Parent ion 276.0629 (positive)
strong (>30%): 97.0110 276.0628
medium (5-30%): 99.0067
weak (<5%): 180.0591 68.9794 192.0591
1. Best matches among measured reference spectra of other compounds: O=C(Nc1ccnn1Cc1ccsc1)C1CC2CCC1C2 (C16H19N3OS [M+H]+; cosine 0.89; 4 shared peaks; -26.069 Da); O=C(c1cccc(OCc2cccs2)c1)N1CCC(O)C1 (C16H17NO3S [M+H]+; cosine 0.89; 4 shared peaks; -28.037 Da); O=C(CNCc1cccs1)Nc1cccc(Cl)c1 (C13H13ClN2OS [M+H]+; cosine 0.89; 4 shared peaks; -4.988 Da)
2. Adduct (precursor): [M+H]+
3. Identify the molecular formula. C13H13N3S2
4. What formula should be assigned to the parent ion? C13H14N3S2+
5. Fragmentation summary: 97.0110 C5H5S+
6. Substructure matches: thiophene, pyrimidine
7. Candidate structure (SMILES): Cc1sc2ncnc(NCc3cccs3)c2c1C
8. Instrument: Bruker timsTOF Pro 2
9. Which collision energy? 20/40/60 eV combined
10. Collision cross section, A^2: 161.5
